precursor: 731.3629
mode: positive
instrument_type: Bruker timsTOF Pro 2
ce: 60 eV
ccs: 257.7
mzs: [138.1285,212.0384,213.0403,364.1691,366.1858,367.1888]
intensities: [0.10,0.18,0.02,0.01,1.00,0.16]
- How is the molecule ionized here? [2M+H]+
- Formula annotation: C18H27N3O3S
- Substructure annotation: amide; tertiary amine; sulfonamide; benzene ring; piperidine
- Structure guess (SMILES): Cc1cc(S(N)(=O)=O)cc(C(=O)NCC2CCN(C3CC3)CC2)c1C
